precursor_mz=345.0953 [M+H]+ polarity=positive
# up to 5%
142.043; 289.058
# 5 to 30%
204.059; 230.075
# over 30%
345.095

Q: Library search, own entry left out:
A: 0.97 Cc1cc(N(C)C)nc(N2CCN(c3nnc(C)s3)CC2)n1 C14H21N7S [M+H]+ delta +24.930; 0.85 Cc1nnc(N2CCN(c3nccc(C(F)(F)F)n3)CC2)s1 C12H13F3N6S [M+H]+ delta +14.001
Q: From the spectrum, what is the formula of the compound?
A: C15H16N6S2
Q: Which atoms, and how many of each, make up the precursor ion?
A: C15H17N6S2+
Q: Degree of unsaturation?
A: 11
Q: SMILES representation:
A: Cc1nnc(N2CCN(c3ccc(-c4cccs4)nn3)CC2)s1
Q: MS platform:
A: Orbitrap ID-X
Q: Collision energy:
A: NCE 20
